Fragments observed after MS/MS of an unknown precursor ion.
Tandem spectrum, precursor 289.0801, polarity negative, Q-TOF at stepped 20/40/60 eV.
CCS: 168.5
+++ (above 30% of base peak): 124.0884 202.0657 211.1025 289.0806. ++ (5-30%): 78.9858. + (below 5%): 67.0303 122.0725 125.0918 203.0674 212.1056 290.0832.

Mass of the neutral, [M-H]- basis: 289.0801 + 1.0073 = 290.0874 Da
My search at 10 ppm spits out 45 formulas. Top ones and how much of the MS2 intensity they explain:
C10H18N4O2S2 +0.9 ppm, 96%
C8H20FN2O4PS +2.9 ppm, 98%
C7H16F2N4O4S +4.6 ppm, 97%
C10H15FN4O3S +8.6 ppm, 97%
Fragment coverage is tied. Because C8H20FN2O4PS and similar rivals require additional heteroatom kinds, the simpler C10H18N4O2S2 is chosen (+0.9 ppm; RDBE 4).
Explained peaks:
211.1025 C9H15N4S-, loss of CH2O2S
78.9858 CH3O2S-, loss of C9H14N4S
Proposed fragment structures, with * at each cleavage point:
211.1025 *N1CCC(Nc2nc(CC)ns2)CC1
78.9858 *S(C)(=O)=O
Identified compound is N-(3-ethyl-1,2,4-thiadiazol-5-yl)-1-methanesulfonylpiperidin-4-amine; C10H18N4O2S2; S(C)(=O)(=O)N1CCC(Nc2nc(CC)ns2)CC1
